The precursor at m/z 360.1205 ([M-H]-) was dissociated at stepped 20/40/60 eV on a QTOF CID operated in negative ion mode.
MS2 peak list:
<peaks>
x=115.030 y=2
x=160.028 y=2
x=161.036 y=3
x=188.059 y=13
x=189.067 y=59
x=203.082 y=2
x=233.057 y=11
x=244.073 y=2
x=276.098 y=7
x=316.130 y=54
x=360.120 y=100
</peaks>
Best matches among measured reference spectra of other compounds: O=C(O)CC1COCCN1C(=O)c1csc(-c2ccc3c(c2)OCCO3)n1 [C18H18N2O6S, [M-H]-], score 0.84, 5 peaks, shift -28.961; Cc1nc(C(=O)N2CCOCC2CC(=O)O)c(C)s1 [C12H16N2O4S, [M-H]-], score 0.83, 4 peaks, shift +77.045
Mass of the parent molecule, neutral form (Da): 361.1274
Neutral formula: C17H19N3O6
Key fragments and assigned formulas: 316.130 C16H18N3O4-, 189.067 C10H9N2O2-, 188.059 C10H8N2O2-
Neutral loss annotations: CO2 (carbon dioxide) to 316.130
Identify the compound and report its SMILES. CCn1c(=O)[nH]c2cc(C(=O)N3CCOC(CC(=O)O)C3)ccc2c1=O
